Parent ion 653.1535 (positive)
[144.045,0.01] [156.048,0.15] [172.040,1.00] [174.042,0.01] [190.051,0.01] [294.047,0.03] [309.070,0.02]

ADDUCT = [2M+H]+
FORMULA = C17H14N2O3S
SMILES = CS(=O)c1cccc(NC(=O)c2c[nH]c3ccccc3c2=O)c1
INSTRUMENT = Bruker timsTOF Pro 2
COLLISION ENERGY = 60 eV
CCS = 248.5
